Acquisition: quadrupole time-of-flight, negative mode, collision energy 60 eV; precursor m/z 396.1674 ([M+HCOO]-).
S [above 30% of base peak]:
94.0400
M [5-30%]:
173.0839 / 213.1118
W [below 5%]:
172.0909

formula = C19H21N5O2
fragments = 173.0839 C9H9N4-, 94.0400 C4H4N3-
smiles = n1(C)ccc2ccc(C(=O)NC3CCOCC3Nc3ccncn3)cc21
